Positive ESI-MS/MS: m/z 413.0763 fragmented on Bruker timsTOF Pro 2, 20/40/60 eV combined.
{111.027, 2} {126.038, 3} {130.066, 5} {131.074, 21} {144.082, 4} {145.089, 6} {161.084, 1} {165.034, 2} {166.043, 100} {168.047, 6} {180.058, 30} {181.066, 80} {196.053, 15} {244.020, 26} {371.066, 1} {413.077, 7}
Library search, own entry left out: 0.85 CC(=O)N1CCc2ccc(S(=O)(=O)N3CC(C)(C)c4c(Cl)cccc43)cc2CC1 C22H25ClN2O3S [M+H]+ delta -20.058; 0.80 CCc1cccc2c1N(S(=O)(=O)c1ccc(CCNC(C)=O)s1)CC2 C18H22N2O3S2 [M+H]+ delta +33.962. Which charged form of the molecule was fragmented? [M+H]+. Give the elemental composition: C18H21ClN2O3S2. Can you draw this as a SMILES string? CC(=O)NCCc1ccc(S(=O)(=O)N2CC(C)(C)c3c(Cl)cccc32)s1.
